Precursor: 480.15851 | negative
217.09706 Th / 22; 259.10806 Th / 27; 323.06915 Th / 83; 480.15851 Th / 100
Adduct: [M-H]-
Formula: C25H27N3O5S
Fragments: 323.06915 C14H15N2O5S-, 259.10806 C14H15N2O3-
Smiles: CCc1noc(NC(C)=O)c1-c1ccc(OC)c(S(=O)(=O)N2CC=C(c3ccccc3)CC2)c1
Name: N-(3-ETHYL-4-{4-METHOXY-3-[(4-PHENYL-1,2,3,6-TETRAHYDROPYRIDIN-1-YL)SULFONYL]PHENYL}-1,2-OXAZOL-5-YL)ACETAMIDE
Instrument: Orbitrap ID-X
Collision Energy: 20% (normalized)
